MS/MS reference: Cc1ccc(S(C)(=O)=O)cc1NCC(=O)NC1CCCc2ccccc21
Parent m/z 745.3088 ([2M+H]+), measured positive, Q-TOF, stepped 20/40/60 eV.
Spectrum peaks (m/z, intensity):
	131.0862 : 50
	198.0593 : 70
	243.0809 : 100
	745.3103 : 5
CCS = 262.8
